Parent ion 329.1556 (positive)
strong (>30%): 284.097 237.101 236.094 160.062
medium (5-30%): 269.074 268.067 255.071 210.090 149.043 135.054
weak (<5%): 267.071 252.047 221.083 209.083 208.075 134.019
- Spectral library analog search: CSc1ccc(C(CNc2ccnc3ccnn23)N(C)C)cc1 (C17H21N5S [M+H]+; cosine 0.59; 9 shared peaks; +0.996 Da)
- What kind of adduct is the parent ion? [M+H]+
- Neutral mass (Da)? 328.1470
- What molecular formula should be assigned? C16H20N6S
- Interpreted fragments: 284.097 C14H14N5S+, 269.074 C13H11N5S+, 255.071 C13H11N4S+, 237.101 C13H11N5+, 236.094 C13H10N5+, 160.062 C7H6N5+, 149.043 C9H9S+, 135.054 C5H5N5+
- What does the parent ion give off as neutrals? C2H7N (dimethylamine or ethylamine) to 284.097
- Structural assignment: CSc1ccc(C(CNc2ncnc3nc[nH]c23)N(C)C)cc1
- Instrument: Bruker timsTOF Pro 2
- Collision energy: 40 eV
- Collision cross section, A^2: 182.3
